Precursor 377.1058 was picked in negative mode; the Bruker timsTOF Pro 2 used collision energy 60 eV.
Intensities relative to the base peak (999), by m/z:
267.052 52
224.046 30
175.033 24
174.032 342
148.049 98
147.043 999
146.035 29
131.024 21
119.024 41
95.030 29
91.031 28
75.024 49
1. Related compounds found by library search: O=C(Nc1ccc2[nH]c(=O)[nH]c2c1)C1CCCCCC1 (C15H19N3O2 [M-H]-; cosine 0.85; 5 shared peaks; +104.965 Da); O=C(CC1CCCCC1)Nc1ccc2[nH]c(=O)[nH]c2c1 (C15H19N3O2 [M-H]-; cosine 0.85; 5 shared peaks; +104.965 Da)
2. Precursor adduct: [M-H]-
3. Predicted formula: C20H15FN4O3
4. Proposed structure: O=C(Nc1ccc2[nH]c(=O)[nH]c2c1)c1cccnc1OCc1ccccc1F
